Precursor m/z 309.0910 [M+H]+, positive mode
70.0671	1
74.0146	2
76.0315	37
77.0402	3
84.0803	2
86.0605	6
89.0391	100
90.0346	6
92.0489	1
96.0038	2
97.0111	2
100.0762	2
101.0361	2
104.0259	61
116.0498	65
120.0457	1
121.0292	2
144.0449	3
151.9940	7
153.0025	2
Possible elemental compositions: C10H19ClF2O6 (-0.3 ppm), C14H16N2O4S (+2.1 ppm), C14H16F4OS (-6.7 ppm); 62 CHNOPSFCl formulas within 10 ppm
Which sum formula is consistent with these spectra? C14H16N2O4S
Are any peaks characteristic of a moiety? 77.0402 = phenyl
Which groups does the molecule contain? sulfonamide; benzene ring; morpholine
Molecular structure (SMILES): CC1COCCN1S(=O)(=O)c1ccccc1-c1ccno1
Which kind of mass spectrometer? Bruker timsTOF Pro 2
Energy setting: 60 eV
Collision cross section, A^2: 163.8
